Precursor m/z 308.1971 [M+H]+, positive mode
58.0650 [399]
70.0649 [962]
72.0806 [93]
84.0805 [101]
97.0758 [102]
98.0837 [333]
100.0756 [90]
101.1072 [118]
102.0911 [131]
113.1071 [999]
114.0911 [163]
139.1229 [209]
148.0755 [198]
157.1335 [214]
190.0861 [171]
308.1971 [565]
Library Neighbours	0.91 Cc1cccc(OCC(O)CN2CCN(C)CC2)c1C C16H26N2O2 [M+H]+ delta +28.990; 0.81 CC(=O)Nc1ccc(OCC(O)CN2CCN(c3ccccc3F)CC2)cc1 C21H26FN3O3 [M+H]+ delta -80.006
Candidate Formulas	C16H25N3O3 (+0.8 ppm), C9H25N9OS (-1.5 ppm), C13H26FN3O4 (-3.0 ppm), C14H30NO4P (-4.6 ppm); 7 CHNOPSFCl formulas within 5 ppm
Formula	C16H25N3O3
Smiles	c1cc(NC(C)=O)ccc1OCC(O)CN1CCN(C)CC1
Name	N-{4-[2-hydroxy-3-(4-methylpiperazin-1-yl)propoxy]phenyl}acetamide
Instrument	Orbitrap ID-X
Collision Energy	NCE 45%
